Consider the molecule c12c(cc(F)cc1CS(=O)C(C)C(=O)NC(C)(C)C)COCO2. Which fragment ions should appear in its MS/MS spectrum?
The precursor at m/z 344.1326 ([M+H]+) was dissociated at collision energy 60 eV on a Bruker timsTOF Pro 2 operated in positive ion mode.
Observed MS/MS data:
83.029 (26, C5H4F+), 89.039 (3, C7H5+), 109.045 (100, C7H6F+), 137.041 (26, C8H6FO+)
CCS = 171.4
